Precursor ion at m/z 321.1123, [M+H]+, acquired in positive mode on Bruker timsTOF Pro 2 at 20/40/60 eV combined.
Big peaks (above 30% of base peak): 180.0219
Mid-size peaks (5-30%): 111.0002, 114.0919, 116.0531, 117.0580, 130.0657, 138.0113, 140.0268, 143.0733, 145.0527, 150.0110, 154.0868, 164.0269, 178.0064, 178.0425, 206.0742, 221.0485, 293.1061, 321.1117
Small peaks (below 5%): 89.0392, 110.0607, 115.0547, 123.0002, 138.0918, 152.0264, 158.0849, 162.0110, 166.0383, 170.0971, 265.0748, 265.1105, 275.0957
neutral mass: 320.1040
precursor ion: C15H18ClN4O2+
formula: C15H17ClN4O2
smiles: CC1CCOCCN1C(=O)c1cn(-c2cccc(Cl)c2)nn1
